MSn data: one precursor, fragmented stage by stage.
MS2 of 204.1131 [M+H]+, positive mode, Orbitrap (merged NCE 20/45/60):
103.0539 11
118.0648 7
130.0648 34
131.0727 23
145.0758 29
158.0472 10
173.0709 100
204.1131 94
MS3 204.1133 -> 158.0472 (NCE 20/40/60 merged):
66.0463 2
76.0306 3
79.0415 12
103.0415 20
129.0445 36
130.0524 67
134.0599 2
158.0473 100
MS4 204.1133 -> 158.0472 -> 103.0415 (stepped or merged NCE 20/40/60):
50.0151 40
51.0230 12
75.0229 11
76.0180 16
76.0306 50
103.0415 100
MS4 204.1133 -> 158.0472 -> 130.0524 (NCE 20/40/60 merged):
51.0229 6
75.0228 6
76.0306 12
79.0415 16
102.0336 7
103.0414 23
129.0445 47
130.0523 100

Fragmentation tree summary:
C11H14N3O+ -(C2H8N)-> C9H6N2O+ -(C2HNO)-> C7H5N+
C11H14N3O+ -(C2H8N)-> C9H6N2O+ -(CO)-> C8H6N2+
formula: C11H13N3O
name: Sumanirole
smiles: CNC1Cc2cccc3[nH]c(=O)n(c23)C1
